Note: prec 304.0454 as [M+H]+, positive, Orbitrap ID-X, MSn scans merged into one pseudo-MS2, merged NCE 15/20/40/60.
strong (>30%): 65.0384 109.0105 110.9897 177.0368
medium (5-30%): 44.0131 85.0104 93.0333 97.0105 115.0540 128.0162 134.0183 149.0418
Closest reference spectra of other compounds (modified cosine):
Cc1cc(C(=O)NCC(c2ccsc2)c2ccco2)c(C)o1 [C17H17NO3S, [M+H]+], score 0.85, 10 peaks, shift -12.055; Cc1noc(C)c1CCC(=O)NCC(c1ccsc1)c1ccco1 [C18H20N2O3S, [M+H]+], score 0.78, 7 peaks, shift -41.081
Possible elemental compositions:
C15H13NO2S2 (-2.1 ppm), C10H13F4NOS2 (+2.2 ppm), C15H5N5O3 (-3.7 ppm), C14H13Cl2F2N (-3.9 ppm), C8H10F4N3O3P (-4.8 ppm); 27 CHNOPSFCl formulas within 5 ppm
Based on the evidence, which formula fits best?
C15H13NO2S2
What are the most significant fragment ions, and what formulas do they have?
177.0368 C10H9OS+; 134.0183 C8H6S+; 128.0162 C5H6NOS+; 110.9897 C5H3OS+; 109.0105 C6H5S+; 93.0333 C6H5O+; 85.0104 C4H5S+; 65.0384 C5H5+
Enter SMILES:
c1csc(C(=O)NCC(c2ccsc2)c2ccco2)c1
